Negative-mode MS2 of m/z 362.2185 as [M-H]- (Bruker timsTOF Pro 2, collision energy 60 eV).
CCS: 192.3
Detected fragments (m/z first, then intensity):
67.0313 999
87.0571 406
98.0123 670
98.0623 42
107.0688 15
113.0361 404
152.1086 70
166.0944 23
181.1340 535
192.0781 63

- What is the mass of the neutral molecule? 363.2270
- Annotated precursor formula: C18H28N5O3-
- Label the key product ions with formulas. 181.1340 C10H17N2O-; 87.0571 C3H7N2O-; 67.0313 C3H3N2-
- Suggest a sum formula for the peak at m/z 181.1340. C10H17N2O-
- Product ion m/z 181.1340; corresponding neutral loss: C8H11N3O2
- What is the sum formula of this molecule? C18H29N5O3
- Sum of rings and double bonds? 7
- Which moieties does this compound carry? amide, pyrazole
- SMILES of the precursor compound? CC(C(=O)N(C)CC(=O)NC(CC(N)=O)C1CCCCC1)n1cccn1
